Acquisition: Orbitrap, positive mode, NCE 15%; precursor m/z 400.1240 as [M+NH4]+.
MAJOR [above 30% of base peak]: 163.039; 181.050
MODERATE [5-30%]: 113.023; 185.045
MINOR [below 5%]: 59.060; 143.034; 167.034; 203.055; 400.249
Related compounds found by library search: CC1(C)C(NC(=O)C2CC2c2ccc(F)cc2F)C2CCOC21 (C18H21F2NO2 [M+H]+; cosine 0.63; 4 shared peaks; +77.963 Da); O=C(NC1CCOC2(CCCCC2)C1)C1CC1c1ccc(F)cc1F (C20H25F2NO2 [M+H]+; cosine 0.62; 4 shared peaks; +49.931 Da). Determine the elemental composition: C17H18O10. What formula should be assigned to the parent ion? C17H22NO10+. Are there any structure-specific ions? 163.039 = caffeoyl acylium. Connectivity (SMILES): O=C(C=Cc1ccc(O)c(O)c1)OC1C(O)C=C(C(=O)O)OC1C(O)CO.
